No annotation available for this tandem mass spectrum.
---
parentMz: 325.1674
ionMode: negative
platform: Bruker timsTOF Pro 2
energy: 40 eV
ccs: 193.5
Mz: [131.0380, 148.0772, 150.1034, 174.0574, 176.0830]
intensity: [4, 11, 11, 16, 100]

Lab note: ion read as [M-H]-, so M = 325.1674 + 1.0073 = 326.1747 Da.
34 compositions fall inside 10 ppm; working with C18H22N4O2 (+1.2 ppm; RDBE 10).
Explaining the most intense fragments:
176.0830 C9H10N3O-, loss of C9H11NO
174.0574 C10H8NO2-, loss of C8H13N3
150.1034 C8H12N3-, loss of C10H9NO2
148.0772 C9H10NO-, loss of C9H11N3O
Fragment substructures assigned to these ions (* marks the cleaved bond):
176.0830 *C(=O)Nc1cc(C2CCCC2)[nH]n1
174.0574 *C(=O)Cc1ccc(NC(C)=O)cc1
150.1034 *Nc1cc(C2CCCC2)[nH]n1
148.0772 *Cc1ccc(NC(C)=O)cc1
Spectrum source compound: C1CCCC1c1cc(NC(=O)Cc2ccc(NC(C)=O)cc2)n[nH]1, C18H22N4O2.
